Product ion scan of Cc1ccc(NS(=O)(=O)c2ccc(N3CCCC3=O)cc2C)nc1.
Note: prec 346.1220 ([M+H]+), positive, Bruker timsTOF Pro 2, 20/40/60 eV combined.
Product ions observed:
80.0504; 10 <C5H6N+> / 81.0580; 6 / 91.0551; 6 <C7H7+> / 106.0660; 4 <C7H8N+> / 107.0615; 14 <C6H7N2+> / 108.0689; 25 <C6H8N2+> / 117.0625; 5 / 118.0663; 6 <C8H8N+> / 120.0816; 18 <C8H10N+> / 130.0669; 3 / 131.0771; 7 / 146.0611; 3 <C9H8NO+> / 146.0972; 11 <C10H12N+> / 171.0230; 4 / 174.0920; 40 <C11H12NO+> / 176.1076; 19 <C11H14NO+> / 190.0872; 14 / 238.0538; 15 <C11H12NO3S+> / 280.1454; 20 / 346.1231; 100 <C17H20N3O3S+>
